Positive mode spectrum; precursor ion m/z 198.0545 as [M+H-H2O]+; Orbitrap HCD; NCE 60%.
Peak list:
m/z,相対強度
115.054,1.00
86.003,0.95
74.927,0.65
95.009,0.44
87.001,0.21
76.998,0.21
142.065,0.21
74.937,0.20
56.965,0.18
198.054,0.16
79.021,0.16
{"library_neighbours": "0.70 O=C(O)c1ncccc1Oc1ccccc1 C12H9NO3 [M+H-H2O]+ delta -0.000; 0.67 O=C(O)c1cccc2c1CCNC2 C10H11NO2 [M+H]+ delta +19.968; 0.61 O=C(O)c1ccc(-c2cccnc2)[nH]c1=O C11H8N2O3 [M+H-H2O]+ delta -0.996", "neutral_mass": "215.0582", "formula": "C12H9NO3", "precursor_ion": "C12H8NO2+", "smiles": "O=C(O)c1ccncc1Oc1ccccc1", "name": "3-phenoxypyridine-4-carboxylic acid"}
